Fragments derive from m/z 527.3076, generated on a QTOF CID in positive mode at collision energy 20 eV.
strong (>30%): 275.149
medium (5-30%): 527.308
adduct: [2M+Na]+
neutral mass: 252.1586
formula: C12H20N4O2
